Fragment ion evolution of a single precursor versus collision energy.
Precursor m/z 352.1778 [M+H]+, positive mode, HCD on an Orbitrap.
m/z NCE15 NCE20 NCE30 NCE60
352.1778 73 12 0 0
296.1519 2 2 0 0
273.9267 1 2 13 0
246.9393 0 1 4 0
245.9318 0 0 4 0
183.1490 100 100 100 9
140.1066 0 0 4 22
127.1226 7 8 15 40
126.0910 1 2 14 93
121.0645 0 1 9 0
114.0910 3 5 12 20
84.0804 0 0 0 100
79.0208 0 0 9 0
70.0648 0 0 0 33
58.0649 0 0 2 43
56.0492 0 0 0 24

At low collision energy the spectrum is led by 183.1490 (C10H19N2O+); at high energy, 84.0804 (C5H10N+) takes over.
Q: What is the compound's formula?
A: C18H26ClN3O2
Q: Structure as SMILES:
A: CCC(=O)N1CCCN(C(C)C(=O)Nc2cccc(Cl)c2C)CC1
